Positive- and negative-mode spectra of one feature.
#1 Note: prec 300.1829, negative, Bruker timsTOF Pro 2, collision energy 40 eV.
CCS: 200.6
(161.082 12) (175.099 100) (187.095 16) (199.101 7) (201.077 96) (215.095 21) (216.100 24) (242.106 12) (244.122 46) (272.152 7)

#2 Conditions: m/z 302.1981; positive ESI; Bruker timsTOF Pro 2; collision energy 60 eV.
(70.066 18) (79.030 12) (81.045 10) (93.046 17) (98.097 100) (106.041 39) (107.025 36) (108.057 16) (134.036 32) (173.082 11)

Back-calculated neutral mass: 301.1902 from 300.1829 as [M-H]-; 301.1908 from 302.1981 as [M+H]+.
{"formula": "C16H23N5O", "fragments": "from the [M+H]+ precursor, 173.082 C9H9N4+; 98.097 C6H12N+; 93.046 C5H5N2+; 79.030 C4H3N2+; 70.066 C4H8N+", "smiles": "C(C)N(CC(=O)Nc1ccc2nnc(C(C)C)n2c1)C1CC1"}
